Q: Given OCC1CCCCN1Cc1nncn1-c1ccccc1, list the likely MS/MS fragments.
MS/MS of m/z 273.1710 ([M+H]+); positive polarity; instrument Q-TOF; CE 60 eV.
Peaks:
strong (>30%): 128.108 [C7H14NO+]
medium (5-30%): 77.039 [C6H5+] 79.055 [C6H7+] 81.070 [C6H9+] 84.081 [C5H10N+] 98.097 [C6H12N+] 110.097 [C7H12N+] 146.072 [C8H8N3+]
weak (<5%): 74.061 [C3H8NO+] 82.065 [C5H8N+] 86.060 [C4H8NO+] 108.082 [C7H10N+]
Collision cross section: 163.4
